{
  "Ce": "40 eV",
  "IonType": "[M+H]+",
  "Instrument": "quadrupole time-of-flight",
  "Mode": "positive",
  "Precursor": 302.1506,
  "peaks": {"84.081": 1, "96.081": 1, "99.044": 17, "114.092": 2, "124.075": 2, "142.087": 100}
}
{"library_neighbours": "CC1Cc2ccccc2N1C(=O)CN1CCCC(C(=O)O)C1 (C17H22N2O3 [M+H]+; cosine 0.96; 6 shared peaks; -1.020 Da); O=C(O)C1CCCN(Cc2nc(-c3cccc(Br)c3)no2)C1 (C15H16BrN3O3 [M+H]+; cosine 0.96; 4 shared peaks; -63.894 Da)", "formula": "C16H19N3O3", "precursor_ion": "C16H20N3O3+", "fragments": "142.087 C7H12NO2+; 99.044 C5H7O2+", "smiles": "Cc1ccc(-c2noc(CN3CCCC(C(=O)O)C3)n2)cc1"}
